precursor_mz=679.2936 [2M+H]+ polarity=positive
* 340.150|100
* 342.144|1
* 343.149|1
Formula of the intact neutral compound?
C13H23F2N3O3S
Instrument:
Bruker timsTOF Pro 2
Collision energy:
20 eV
CCS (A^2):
232.3
